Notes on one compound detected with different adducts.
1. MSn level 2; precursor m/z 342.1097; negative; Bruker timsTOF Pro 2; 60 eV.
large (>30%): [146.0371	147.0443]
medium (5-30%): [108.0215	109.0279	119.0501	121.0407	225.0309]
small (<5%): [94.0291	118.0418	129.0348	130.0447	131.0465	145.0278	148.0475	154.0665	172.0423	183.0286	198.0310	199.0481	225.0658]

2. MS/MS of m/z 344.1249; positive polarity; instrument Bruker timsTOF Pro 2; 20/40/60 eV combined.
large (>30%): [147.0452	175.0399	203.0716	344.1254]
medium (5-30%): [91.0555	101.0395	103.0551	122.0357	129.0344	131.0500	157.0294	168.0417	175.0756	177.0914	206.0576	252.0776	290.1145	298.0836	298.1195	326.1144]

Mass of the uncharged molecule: 343.1170 from 342.1097 as [M-H]-; 343.1176 from 344.1249 as [M+H]+.
formula: C17H17N3O5
fragments: from the [M-H]- precursor, 147.0443 C9H7O2-; 146.0371 C7H4N3O-; 119.0501 C8H7O-; 109.0279 C6H5O2-; 108.0215 C4H2N3O-
smiles: CCOc1cccc2c1OCC(C(=O)Nc1ccn(CC(=O)O)n1)=C2
